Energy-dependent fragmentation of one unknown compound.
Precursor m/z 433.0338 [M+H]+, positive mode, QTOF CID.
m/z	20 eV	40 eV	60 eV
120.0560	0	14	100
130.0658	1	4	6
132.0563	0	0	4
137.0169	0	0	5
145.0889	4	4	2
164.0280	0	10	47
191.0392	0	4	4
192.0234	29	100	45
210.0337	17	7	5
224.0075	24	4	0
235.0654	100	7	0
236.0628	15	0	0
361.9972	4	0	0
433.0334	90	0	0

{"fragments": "235.0654 C10H11N4OS+; 224.0075 C10H11BrN+; 192.0234 C8H6N3OS+; 164.0280 C7H6N3S+", "formula": "C18H17BrN4O2S", "smiles": "n1cc(-c2nc(C(=O)N3CCOC(c4ccc(Br)cc4)C3)cs2)cn1C"}
